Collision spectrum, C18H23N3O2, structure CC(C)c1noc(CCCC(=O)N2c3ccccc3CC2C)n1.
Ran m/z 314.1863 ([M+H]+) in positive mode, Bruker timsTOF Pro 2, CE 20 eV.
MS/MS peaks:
86.061=2% = C4H8NO+, 111.056=4% = C5H7N2O+, 114.056=3%
134.097=17% = C9H12N+, 139.051=57% = C6H7N2O2+, 181.098=100% = C9H13N2O2+
202.123=2% = C13H16NO+, 230.118=4%, 314.187=36% = C18H24N3O2+
